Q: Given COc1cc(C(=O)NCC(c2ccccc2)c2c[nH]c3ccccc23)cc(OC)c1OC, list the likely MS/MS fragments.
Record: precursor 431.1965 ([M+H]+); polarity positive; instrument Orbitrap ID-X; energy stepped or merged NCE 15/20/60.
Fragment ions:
peak_mz = [195.065, 220.112, 314.139, 152.047, 103.054, 139.075, 124.052, 79.054]
relInt = [1.00, 0.55, 0.34, 0.18, 0.13, 0.13, 0.08, 0.07]
assignment = ["C10H11O4+", "C16H14N+", "C18H20NO4+", "C8H8O3+", "C8H7+", "C8H11O2+", "C7H8O2+", "C6H7+"]
